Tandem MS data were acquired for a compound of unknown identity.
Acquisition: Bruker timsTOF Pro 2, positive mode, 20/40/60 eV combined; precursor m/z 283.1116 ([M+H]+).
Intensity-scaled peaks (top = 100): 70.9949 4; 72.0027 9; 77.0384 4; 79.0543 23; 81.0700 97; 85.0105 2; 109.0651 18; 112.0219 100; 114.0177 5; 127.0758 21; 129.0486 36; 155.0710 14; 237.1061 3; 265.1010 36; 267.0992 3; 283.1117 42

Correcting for [M+H]+, the parent compound comes out at 283.1116 - 1.0073 = 282.1043 Da.
Note: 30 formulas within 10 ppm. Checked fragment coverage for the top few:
C13H18N2O3S +1.8 ppm, 98%
C10H19FN2O4S -2.2 ppm, 96%
C7H19N6O2PS +5.5 ppm, 99%
Candidate C13H18N2O3S preferred (+1.8 ppm, RDBE 6); candidates such as C7H19N6O2PS achieve the same coverage only with more heteroatom kinds.
Observed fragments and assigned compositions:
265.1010 C13H17N2O2S+, loss of water (H2O)
129.0486 C5H9N2S+, loss of C8H10O3
112.0219 C5H6NS+, loss of C8H13NO3
81.0700 C6H9+, loss of C7H10N2O3S
79.0543 C6H7+, loss of C7H12N2O3S
Interpreted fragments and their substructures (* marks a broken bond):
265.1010 *C(=O)C1CCCC(C(=O)NCc2nc(C)cs2)C1
129.0486 *NCc1nc(C)cs1
112.0219 *Cc1nc(C)cs1
81.0700 *C1CCCC(*)C1
Best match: c1(CNC(=O)C2CCCC(C(=O)O)C2)nc(C)cs1 [C13H18N2O3S]
